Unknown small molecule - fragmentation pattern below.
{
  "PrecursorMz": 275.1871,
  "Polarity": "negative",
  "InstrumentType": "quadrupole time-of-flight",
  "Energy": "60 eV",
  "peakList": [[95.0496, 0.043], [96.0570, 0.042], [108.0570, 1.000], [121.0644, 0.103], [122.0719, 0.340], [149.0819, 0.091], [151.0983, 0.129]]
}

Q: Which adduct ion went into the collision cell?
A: [M-H]-
Q: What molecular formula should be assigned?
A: C15H24N4O
Q: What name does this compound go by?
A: rac-5-methyl-3-{1-[(1R,2R)-2-(2-methylpropyl)cyclopropanecarbonyl]pyrrolidin-3-yl}-1H-1,2,4-triazole
Q: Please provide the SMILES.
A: Cc1nc(C2CCN(C(=O)C3CC3CC(C)C)C2)n[nH]1
